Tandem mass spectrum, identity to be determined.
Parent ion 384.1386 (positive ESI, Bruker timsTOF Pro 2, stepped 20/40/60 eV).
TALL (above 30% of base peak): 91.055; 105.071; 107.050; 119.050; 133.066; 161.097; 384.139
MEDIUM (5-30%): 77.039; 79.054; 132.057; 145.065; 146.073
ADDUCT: [M+H]+
DIAGNOSTIC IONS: 91.055 = benzyl/tropylium, 77.039 = phenyl
FORMULA: C20H21N3O3S
SMILES: CS(=O)(=O)c1ccc2ncnc(NCc3ccccc3OC3CCC3)c2c1
NAME: N-[(2-cyclobutoxyphenyl)methyl]-6-methanesulfonylquinazolin-4-amine
